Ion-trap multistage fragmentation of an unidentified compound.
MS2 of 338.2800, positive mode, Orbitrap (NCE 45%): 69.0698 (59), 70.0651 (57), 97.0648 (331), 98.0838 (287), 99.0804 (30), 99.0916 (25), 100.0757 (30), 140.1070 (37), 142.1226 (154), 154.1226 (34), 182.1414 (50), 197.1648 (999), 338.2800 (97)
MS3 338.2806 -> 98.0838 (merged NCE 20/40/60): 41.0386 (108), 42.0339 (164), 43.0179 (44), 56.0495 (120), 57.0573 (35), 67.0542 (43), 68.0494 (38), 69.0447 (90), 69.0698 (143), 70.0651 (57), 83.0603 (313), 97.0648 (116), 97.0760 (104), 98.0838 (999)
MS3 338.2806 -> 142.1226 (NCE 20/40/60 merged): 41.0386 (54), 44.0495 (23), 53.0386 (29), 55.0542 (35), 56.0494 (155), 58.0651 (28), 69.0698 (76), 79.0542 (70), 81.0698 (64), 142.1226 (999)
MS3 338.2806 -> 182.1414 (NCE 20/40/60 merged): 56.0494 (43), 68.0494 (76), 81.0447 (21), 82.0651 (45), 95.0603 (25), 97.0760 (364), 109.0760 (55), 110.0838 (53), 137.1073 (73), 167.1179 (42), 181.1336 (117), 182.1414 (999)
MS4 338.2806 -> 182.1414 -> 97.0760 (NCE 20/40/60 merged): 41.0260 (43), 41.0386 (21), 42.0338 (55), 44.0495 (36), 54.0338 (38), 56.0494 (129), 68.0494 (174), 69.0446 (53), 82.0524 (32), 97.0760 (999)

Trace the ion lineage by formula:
C19H36N3O2+ -(C14H26NO2)-> C5H10N2+
C19H36N3O2+ -(C11H20N2O)-> C8H16NO+
C19H36N3O2+ -(C9H18NO)-> C10H18N2O+ -(C5H9O)-> C5H9N2+
Question: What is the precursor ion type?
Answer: [M+H]+
Question: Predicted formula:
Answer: C19H35N3O2
Question: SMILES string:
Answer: CC1CCCC(NC(=O)CN2CCN(CCC3CCOC3)CC2)C1
